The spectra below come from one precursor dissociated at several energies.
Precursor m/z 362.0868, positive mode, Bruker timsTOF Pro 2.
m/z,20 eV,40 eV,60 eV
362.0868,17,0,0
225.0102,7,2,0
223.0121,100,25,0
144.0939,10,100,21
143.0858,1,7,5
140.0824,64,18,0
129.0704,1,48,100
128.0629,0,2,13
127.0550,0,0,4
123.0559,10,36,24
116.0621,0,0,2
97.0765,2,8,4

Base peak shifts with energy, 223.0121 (C11H12Br+) first, then 129.0704 (C10H9+) at the top of the ramp.
adduct: [M+H]+
fragments: 223.0121 C11H12Br+; 144.0939 C11H12+; 140.0824 C6H10N3O+; 129.0704 C10H9+; 128.0629 C10H8+; 123.0559 C6H7N2O+
formula: C17H20BrN3O
smiles: Cc1c(C(=O)NC2CCCCc3cc(Br)ccc32)cnn1C
